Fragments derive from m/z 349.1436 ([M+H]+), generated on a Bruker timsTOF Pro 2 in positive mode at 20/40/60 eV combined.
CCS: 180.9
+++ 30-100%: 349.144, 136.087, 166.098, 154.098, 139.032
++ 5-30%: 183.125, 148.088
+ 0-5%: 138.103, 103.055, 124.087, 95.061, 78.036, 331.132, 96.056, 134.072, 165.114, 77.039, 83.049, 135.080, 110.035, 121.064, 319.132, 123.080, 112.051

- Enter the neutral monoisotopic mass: 348.1353
- What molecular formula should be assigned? C17H21ClN4O2
- Looking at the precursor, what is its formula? C17H22ClN4O2+
- Annotate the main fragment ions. 183.125 C8H15N4O+, 166.098 C8H12N3O+, 154.098 C7H12N3O+, 148.088 C8H10N3+, 139.032 C8H8Cl+, 138.103 C7H12N3+, 136.087 C7H10N3+, 103.055 C8H7+
- What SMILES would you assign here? Cc1nnc(C2OCCC2CNC(=O)Cc2cccc(C)c2Cl)[nH]1
- Compound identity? 2-(2-chloro-3-methylphenyl)-N-{[(2S,3S)-2-(5-methyl-4H-1,2,4-triazol-3-yl)oxolan-3-yl]methyl}acetamide
